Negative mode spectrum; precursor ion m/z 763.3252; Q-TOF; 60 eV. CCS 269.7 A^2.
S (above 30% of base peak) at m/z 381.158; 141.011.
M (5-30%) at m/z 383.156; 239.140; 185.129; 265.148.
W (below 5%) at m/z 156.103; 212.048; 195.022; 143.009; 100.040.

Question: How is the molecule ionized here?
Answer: [2M-H]-
Question: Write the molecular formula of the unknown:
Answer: C19H27ClN2O4
Question: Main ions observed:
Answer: 265.148 C15H22ClN2-; 239.140 C12H19N2O3-; 185.129 C9H17N2O2-; 156.103 C8H14NO2-; 141.011 C7H6ClO-
Question: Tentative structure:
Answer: CCN(CC(=O)O)C1CCN(C(=O)C(C)Oc2ccc(Cl)cc2C)CC1
